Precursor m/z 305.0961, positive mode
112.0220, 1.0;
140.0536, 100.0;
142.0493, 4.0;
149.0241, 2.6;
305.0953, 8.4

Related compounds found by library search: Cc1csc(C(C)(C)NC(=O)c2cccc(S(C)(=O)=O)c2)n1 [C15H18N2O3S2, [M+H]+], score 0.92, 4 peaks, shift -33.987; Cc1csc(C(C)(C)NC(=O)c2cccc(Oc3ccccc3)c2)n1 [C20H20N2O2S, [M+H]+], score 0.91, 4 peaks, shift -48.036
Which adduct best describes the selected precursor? [M+H]+
Which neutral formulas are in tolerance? C15H16N2O3S (+2.2 ppm), C13H13FN6S (-6.0 ppm), C10H14F2N6OS (-9.7 ppm); 59 CHNOPSFCl formulas within 10 ppm
What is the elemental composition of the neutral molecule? C15H16N2O3S
Report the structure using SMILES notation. CCC(NC(=O)c1cccc(C(=O)O)c1)c1ncc(C)s1
Instrument: Bruker timsTOF Pro 2
CE: 20 eV
CCS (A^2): 173.1
